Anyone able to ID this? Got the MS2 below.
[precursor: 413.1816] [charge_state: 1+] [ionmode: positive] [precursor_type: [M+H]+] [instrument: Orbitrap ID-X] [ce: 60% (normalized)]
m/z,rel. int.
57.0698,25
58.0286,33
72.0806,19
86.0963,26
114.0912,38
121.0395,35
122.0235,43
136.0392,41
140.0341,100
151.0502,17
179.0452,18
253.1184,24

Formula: C21H24N4O5
Groups: amide; methoxy; benzene ring; pyridine
Smiles: CCC(C)NC(=O)Cn1cccc(-c2nc(-c3ccc(OC)c(OC)c3)no2)c1=O
Name: N-(BUTAN-2-YL)-2-{3-[3-(3,4-DIMETHOXYPHENYL)-1,2,4-OXADIAZOL-5-YL]-2-OXO-1,2-DIHYDROPYRIDIN-1-YL}ACETAMIDE
